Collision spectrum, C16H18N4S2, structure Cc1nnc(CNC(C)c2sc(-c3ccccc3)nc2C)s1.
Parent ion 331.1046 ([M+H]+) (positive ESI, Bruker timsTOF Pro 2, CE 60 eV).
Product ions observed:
mzs <- c(65.039, 65.041, 70.997, 73.011, 77.037, 83.058, 91.056, 97.012, 99.024, 99.027, 101.017, 104.051, 113.017, 176.054, 177.053, 178.050, 202.067)
intensities <- c(13, 3, 2, 28, 4, 2, 3, 5, 3, 10, 44, 80, 2, 100, 11, 5, 11)
CCS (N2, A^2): 172.7
